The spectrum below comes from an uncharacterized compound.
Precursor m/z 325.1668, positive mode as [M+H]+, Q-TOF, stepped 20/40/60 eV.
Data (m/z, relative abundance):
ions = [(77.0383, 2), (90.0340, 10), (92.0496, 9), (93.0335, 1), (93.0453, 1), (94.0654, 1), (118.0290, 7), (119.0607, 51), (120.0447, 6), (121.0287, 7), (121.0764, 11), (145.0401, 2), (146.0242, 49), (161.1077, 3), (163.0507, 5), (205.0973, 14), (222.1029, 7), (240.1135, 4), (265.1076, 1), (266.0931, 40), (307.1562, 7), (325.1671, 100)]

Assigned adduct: [M+H]+. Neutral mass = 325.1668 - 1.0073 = 324.1595 Da.
Exam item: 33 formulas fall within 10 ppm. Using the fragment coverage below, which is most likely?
C15H21FN4O3 -0.8 ppm, 75%
C16H25N2O3P -2.3 ppm, 75%
C18H20N4O2 +2.8 ppm, 99%
C17H25ClN2O2 -2.9 ppm, 53%
C15H24N4O2S -7.6 ppm, 75%
Preferred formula C18H20N4O2 -- +2.8 ppm, RDBE 11, strongest fragment support.
Fragment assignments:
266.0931 C15H12N3O2+, loss of C3H9N
205.0973 C11H13N2O2+, loss of C7H8N2
146.0242 C8H4NO2+, loss of C10H17N3
121.0764 C7H9N2+, loss of C11H12N2O2
119.0607 C7H7N2+, loss of C11H14N2O2
Product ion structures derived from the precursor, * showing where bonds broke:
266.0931 *C(=O)c1ccc(NC(=O)c2ccnc(C3CC3)n2)cc1
205.0973 *C(=O)Nc1ccc(C(=O)NCCC)cc1
146.0242 *C(=O)Nc1ccc(C(*)=O)cc1
121.0764 *c1ccnc(C2CC2)n1
Final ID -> CCCNC(=O)c1ccc(NC(=O)c2ccnc(C3CC3)n2)cc1 | C18H20N4O2
